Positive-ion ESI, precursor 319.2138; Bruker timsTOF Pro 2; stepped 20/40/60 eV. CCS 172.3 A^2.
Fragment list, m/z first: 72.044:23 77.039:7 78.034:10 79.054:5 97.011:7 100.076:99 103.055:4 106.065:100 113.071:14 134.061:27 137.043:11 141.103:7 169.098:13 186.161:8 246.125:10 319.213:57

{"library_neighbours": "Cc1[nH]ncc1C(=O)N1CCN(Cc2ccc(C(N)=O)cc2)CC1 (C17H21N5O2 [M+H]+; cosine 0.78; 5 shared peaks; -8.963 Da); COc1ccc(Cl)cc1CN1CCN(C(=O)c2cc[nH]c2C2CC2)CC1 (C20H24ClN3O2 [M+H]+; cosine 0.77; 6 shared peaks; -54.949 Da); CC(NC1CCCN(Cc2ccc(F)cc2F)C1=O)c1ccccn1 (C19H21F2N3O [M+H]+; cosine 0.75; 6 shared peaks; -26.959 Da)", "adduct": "[M+H]+", "neutral_mass": "318.2056", "candidate_formulas": "C14H27FN4O3 (-0.6 ppm), C17H26N4O2 (+3.0 ppm), C22H26N2 (-9.7 ppm); 14 CHNOPSFCl formulas within 10 ppm", "formula": "C17H26N4O2", "fragments": "134.061 C8H8NO+, 113.071 C5H9N2O+, 106.065 C7H8N+, 100.076 C5H10NO+, 72.044 C3H6NO+", "groups": "amide; urea; pyridine; piperazine", "smiles": "CCN(CC)C(=O)N1CCN(C(=O)C(C)c2cccnc2)CC1"}
